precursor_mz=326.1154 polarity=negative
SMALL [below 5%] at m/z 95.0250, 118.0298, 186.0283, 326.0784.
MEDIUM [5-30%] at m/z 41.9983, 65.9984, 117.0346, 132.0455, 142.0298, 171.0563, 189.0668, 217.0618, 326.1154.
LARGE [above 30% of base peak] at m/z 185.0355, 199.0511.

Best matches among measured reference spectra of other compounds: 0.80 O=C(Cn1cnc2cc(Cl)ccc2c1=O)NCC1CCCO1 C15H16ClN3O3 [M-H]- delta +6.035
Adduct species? [M-H]-
Neutral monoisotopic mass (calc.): 327.1219
Predicted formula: C17H17N3O4
Deduce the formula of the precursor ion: C17H16N3O4-
Fragment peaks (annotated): 199.0511 C11H7N2O2-; 185.0355 C10H5N2O2-; 171.0563 C10H7N2O-; 41.9983 CNO-
Which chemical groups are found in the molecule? amide, benzene ring, furan, pyrimidine
Deduced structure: O=C(Cn1cnc2c(oc3ccccc32)c1=O)NC1CCOCC1
Instrument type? Orbitrap ID-X, MSn scans merged into one pseudo-MS2
CE: NCE 20/30/40/60 merged
